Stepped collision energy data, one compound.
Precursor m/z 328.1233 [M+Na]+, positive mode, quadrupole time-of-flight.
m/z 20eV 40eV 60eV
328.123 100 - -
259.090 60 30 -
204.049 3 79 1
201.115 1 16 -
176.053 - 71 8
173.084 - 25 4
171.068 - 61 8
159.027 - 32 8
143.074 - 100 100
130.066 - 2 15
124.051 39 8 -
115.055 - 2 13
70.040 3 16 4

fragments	124.051 C5H6N3O+
formula	C16H17F2N3O
smiles	c1cc(C(F)F)ccc1CNC(=O)c1cnn2c1CCCC2
name	N-{[4-(difluoromethyl)phenyl]methyl}-4H,5H,6H,7H-pyrazolo[1,5-a]pyridine-3-carboxamide
